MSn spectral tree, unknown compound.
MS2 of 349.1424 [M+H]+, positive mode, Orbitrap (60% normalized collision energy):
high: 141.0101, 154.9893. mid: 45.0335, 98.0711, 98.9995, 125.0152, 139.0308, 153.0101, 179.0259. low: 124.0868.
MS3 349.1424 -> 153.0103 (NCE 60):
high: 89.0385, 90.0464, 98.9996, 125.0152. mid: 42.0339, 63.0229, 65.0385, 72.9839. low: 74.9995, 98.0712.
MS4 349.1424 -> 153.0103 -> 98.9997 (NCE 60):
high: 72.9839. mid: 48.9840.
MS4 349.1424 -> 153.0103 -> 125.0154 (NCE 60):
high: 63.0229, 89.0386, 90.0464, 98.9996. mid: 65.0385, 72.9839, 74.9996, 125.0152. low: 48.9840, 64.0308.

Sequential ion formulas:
C17H22ClN4O2+ -(C9H16N4O)-> C8H6ClO+ -(C3H2O)-> C5H4Cl+
C17H22ClN4O2+ -(C9H16N4O)-> C8H6ClO+ -(CO)-> C7H6Cl+
- What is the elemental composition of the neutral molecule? C17H21ClN4O2
- Putative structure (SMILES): CCCOc1ccc(Cl)cc1C(=O)N1CC(n2nc(C)nc2C)C1
- Common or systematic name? 1-[1-(5-chloro-2-propoxybenzoyl)azetidin-3-yl]-3,5-dimethyl-1H-1,2,4-triazole
